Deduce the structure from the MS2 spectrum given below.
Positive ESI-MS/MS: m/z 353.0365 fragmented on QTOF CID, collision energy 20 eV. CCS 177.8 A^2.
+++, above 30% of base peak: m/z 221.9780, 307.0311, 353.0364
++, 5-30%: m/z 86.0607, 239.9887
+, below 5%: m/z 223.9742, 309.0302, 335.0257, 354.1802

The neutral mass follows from [M+H]+ as 353.0365 - 1.0073 = 352.0292 Da.
Formula: C15H13ClN2O4S, +2.2 ppm, RDBE 10 (one of 149 candidates at 10 ppm).
Explaining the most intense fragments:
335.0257 C15H12ClN2O3S+, loss of water (H2O)
307.0311 C14H12ClN2O2S+, loss of formic acid (or H2O + CO) (CH2O2)
221.9780 C10H5ClNOS+, loss of C5H9NO3
86.0607 C4H8NO+, loss of C11H6ClNO3S
The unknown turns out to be 4-[2-(4-chlorophenyl)-1,3-thiazole-4-carbonyl]morpholine-3-carboxylic acid; its formula is C15H13ClN2O4S and its SMILES is O=C(O)C1COCCN1C(=O)c1csc(-c2ccc(Cl)cc2)n1.
